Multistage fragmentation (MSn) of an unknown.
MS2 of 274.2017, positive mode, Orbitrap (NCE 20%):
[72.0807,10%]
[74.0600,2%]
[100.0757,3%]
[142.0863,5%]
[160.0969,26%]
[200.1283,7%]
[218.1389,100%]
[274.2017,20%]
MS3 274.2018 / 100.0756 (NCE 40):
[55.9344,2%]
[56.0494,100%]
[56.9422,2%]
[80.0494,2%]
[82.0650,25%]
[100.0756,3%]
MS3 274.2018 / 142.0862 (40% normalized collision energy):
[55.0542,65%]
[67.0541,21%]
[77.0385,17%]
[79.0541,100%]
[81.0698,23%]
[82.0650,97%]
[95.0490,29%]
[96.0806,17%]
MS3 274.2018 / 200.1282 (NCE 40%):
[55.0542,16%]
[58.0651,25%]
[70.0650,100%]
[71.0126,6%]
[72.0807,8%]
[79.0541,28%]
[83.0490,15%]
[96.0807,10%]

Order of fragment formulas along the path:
C14H28NO4+, minus C9H18O3 gives C5H10NO+
C14H28NO4+, minus C7H16O2 gives C7H12NO2+
C14H28NO4+, minus C4H10O gives C10H18NO3+
Note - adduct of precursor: [M+H]+
Elemental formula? C14H27NO4
Best-matching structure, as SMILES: CC(C)(C)OC(=O)CC1CC(CCN)OC(C)(C)O1
